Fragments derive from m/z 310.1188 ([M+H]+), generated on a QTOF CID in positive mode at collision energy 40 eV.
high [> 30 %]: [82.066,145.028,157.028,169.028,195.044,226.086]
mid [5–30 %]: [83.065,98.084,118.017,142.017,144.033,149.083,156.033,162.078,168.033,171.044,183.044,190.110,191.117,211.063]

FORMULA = C12H16ClN7O
SMILES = Cc1noc(C2CN(c3ncnc(N)c3Cl)CCN2C)n1
NAME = 5-chloro-6-[4-methyl-3-(3-methyl-1,2,4-oxadiazol-5-yl)piperazin-1-yl]pyrimidin-4-amine
